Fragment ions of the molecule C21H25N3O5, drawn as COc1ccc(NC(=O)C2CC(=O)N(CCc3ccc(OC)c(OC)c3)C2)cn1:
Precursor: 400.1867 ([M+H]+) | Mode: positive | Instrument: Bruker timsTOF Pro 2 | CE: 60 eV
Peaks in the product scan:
Masse 165.0918 Int. 100 C10H13O2+
Masse 179.0828 Int. 99 C9H11N2O2+
Masse 150.0687 Int. 97
Masse 134.0732 Int. 42
Masse 135.0450 Int. 39 C8H7O2+
Masse 105.0710 Int. 38 C8H9+
Masse 110.0483 Int. 32 C5H6N2O+
Masse 121.0659 Int. 26 C8H9O+
Masse 133.0658 Int. 22 C9H9O+
Masse 103.0553 Int. 20 C8H7+
Masse 164.0586 Int. 19 C8H8N2O2+
Masse 107.0501 Int. 18 C7H7O+
Masse 91.0554 Int. 16 C7H7+
Masse 79.0556 Int. 16 C6H7+
Masse 125.0717 Int. 15 C6H9N2O+
Masse 119.0499 Int. 14 C8H7O+
Collision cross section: 186.8
